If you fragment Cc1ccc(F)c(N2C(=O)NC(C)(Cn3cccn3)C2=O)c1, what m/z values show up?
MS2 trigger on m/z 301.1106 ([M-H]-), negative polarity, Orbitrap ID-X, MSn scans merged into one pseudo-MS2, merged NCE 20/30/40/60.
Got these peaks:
> 30 %: [41.9981 [CNO-] 67.0298 [C3H3N2-] 211.0876 301.1111 [C15H14FN4O2-]]
5–30 %: [132.0454 [C8H6NO-] 147.0563 [C8H7N2O-] 150.0672 [C7H8N3O-] 219.0576 [C11H8FN2O2-] 220.0655 [C11H9FN2O2-] 253.1095 [C14H13N4O-] 258.1049 [C14H13FN3O-]]
≤ 5 %: [104.0380 [C6H4N2-] 105.0458 [C6H5N2-] 124.0566 [C7H7FN-] 164.0465 [C7H6N3O2-] 176.0465 [C8H6N3O2-]]
